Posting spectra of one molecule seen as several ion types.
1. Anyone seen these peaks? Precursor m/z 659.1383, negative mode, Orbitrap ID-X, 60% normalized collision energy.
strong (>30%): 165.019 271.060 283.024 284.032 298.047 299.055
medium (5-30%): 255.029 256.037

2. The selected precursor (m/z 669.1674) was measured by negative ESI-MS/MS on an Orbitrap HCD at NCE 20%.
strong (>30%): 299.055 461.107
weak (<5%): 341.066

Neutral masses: 624.1689 from 659.1383 as [M+Cl]-; 624.1692 from 669.1674 as [M+HCOO]-.
1. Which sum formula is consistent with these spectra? C28H32O16
2. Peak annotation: from the [M+Cl]- precursor, 299.055 C16H11O6-; 271.060 C15H11O5-
3. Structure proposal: COc1cc(O)c2c(=O)c(OC3OC(CO)C(O)C(O)C3O)c(-c3ccc(OC4OC(CO)C(O)C(O)C4O)cc3)oc2c1
4. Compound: Complanatuside
5. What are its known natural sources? Astragalus complanatus, Anthyllis onobrychoides
